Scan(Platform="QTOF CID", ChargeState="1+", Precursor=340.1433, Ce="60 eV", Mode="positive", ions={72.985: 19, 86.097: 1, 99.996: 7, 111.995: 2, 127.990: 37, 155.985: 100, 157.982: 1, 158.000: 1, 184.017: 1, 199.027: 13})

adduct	[M+H]+
neutral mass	339.1350
precursor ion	C16H23ClN3O3+
fragments	199.027 C8H8ClN2O2+, 155.985 C6H3ClNO2+, 127.990 C5H3ClNO+
formula	C16H22ClN3O3
rdbe	7
groups	amide; lactam; pyridine; piperazine; aryl chloride
smiles	O(CC)c1ncc(C(=O)N2CCNC(=O)C2CC(C)C)cc1Cl
